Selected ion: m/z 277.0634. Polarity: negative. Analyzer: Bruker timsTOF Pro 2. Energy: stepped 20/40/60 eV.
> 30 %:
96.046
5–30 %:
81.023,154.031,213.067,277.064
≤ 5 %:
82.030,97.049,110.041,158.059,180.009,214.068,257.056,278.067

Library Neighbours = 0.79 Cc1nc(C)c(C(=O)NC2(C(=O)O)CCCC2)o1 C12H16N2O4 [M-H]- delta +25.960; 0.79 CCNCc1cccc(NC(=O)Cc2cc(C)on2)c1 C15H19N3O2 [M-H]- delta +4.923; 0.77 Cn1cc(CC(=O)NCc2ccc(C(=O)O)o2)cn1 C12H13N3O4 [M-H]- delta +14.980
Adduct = [M-H]-
Formula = C13H11FN2O4
Name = 4-fluoro-3-[2-(5-methyl-1,2-oxazol-3-yl)acetamido]benzoic acid
Smiles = Cc1cc(CC(=O)Nc2cc(C(=O)O)ccc2F)no1
